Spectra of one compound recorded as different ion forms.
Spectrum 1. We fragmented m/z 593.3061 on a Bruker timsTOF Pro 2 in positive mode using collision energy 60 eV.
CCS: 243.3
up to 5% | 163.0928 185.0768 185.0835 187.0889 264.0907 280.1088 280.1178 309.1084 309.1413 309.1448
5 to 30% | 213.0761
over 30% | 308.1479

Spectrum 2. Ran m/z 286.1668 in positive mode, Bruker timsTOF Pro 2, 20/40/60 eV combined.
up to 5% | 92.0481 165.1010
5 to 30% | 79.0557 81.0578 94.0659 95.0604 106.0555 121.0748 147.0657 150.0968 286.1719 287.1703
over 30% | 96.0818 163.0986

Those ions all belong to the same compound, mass 285.1584 from 593.3061 as [2M+Na]+, 285.1595 from 286.1668 as [M+H]+.
Formula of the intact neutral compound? C15H19N5O
Peak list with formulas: from the [M+H]+ precursor, 163.0986 C8H11N4+, 96.0818 C6H10N+, 95.0604 C5H7N2+, 94.0659 C6H8N+, 81.0578 C5H7N+
Which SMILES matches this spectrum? c1(-c2ccc(N(C)C)cn2)noc(C23CCC2CNC3)n1
